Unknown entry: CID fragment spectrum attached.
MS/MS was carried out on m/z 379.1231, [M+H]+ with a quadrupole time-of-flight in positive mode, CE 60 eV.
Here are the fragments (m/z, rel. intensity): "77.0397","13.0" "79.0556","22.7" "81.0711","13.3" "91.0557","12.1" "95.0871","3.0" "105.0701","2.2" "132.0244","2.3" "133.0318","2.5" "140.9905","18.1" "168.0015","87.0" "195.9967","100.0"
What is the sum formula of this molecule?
C19H20ClFN2O3
What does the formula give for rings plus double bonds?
10
Which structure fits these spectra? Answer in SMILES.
Cc1onc(-c2c(F)cccc2Cl)c1C(=O)NC1CCOC2(CCC2)C1
What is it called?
3-(2-chloro-6-fluorophenyl)-5-methyl-N-{5-oxaspiro[3.5]nonan-8-yl}-1,2-oxazole-4-carboxamide
